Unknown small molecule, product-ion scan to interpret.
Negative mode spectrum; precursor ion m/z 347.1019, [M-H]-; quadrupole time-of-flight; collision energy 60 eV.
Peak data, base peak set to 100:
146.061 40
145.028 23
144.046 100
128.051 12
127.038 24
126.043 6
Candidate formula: C18H15F3N2O2. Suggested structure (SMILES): O=C1CC(C(=O)NCc2ccc(C(F)(F)F)cc2)c2ccccc2N1. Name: 2-oxo-N-{[4-(trifluoromethyl)phenyl]methyl}-1,2,3,4-tetrahydroquinoline-4-carboxamide.
